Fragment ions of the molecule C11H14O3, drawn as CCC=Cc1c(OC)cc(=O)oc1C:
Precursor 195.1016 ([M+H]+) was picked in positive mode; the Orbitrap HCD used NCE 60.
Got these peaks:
-----
    91.054 = 999
    68.997 = 442
    79.054 = 294
    115.054 = 274
    43.018 = 224
    55.054 = 211
    95.049 = 207
    77.038 = 199
    65.038 = 170
    67.054 = 139
    105.070 = 115
    117.070 = 104
    103.054 = 101
    83.049 = 100
    93.070 = 93
    53.038 = 84
    165.054 = 82
    119.049 = 68
    109.064 = 66
    41.038 = 63
-----
